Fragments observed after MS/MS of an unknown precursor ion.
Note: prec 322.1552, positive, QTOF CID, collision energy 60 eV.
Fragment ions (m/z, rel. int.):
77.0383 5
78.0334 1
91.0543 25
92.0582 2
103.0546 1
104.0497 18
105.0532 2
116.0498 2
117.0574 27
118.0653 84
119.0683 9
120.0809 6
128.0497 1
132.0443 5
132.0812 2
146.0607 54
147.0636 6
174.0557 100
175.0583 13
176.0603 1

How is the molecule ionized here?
[M+H]+
What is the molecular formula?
C19H19N3O2
Annotation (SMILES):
O=C1CCc2cc(C(=O)Nc3ccc4c(c3)CNCC4)ccc2N1
